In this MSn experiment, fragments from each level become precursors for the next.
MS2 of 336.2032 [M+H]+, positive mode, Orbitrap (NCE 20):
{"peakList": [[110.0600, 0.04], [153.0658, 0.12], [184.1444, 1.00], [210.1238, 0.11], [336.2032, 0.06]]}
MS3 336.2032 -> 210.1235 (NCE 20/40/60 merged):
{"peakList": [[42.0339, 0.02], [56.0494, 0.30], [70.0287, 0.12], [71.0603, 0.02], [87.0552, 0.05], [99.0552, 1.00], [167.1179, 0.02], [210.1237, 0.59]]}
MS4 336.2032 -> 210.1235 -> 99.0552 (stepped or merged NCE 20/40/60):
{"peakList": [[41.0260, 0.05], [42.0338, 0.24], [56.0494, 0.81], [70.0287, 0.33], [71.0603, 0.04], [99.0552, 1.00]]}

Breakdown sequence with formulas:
C16H26N5O3+ -(C6H10N2O)-> C10H16N3O2+ -(C6H9NO)-> C4H7N2O+
Which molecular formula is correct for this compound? C16H25N5O3. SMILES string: CCc1nc(CNC(=O)N2CCC(CN3CCNC3=O)CC2)co1. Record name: N-[(2-ethyl-1,3-oxazol-4-yl)methyl]-4-[(2-oxoimidazolidin-1-yl)methyl]piperidine-1-carboxamide.
